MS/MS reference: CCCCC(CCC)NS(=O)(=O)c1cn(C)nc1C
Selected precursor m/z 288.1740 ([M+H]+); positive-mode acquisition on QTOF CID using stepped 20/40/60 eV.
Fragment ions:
pico 68.049 intens. 0.02 / pico 79.980 intens. 0.05 / pico 81.045 intens. 0.05 / pico 95.060 intens. 0.34 / pico 97.076 intens. 0.72 / pico 111.056 intens. 0.05 / pico 159.023 intens. 0.08 / pico 176.049 intens. 0.77 / pico 178.046 intens. 0.04 / pico 288.174 intens. 1.00
